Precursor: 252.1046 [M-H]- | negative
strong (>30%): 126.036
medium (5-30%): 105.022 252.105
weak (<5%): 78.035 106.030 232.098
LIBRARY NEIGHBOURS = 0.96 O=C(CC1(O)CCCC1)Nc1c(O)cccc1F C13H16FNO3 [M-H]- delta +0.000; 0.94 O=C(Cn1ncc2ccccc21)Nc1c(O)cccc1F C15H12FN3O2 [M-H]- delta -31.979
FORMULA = C13H16FNO3
FRAGMENTS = 126.036 C6H5FNO-; 105.022 C6H3NO-; 78.035 C5H4N-
SMILES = O=C(CC1CCOCC1)Nc1c(O)cccc1F
INSTRUMENT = Bruker timsTOF Pro 2
COLLISION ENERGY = stepped 20/40/60 eV
CCS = 157.2
